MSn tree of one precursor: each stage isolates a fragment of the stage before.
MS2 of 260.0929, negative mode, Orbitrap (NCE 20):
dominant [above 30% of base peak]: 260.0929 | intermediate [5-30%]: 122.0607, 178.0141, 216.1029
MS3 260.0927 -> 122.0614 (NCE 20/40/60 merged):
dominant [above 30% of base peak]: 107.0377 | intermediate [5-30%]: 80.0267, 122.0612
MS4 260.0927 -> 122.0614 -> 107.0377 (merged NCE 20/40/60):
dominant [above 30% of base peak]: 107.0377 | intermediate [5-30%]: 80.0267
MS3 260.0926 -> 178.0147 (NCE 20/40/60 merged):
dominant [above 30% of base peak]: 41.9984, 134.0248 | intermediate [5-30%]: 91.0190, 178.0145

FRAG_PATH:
C14H14NO4- -(C7H6O3)-> C7H8NO- -(CH3)-> C6H5NO-
C14H14NO4- -(C6H10)-> C8H4NO4-
1. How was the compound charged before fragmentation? [M-H]-
2. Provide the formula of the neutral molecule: C14H15NO4
3. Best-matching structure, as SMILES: COc1cc(NC(=O)C2CC=CC2)ccc1C(=O)O
4. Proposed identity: 4-(cyclopent-3-ene-1-amido)-2-methoxybenzoic acid
